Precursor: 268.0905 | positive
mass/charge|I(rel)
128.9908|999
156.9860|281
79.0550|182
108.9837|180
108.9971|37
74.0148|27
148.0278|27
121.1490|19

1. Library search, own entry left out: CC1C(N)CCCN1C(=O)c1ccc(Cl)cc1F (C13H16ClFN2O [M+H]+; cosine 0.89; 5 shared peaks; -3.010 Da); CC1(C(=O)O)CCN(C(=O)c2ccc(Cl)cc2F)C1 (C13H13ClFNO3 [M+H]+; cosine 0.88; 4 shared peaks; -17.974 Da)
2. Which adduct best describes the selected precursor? [M+H-NH3]+
3. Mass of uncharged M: 284.1092
4. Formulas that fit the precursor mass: C14H18ClFN2O (+2.1 ppm), C7H20N6O2S2 (+3.0 ppm), C11H18F2O6 (+9.2 ppm), C17H14F2N2 (-9.6 ppm); 30 CHNOPSFCl formulas within 10 ppm
5. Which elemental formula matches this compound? C14H18ClFN2O
6. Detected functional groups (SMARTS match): amide; primary amine; benzene ring; aryl fluoride; aryl chloride
7. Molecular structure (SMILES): c1cc(C(=O)NC(CN)C2CCCC2)c(Cl)cc1F
8. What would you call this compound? N-(2-amino-1-cyclopentylethyl)-2-chloro-4-fluorobenzamide
9. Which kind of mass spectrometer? Bruker timsTOF Pro 2
10. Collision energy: 60 eV
11. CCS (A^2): 154.8
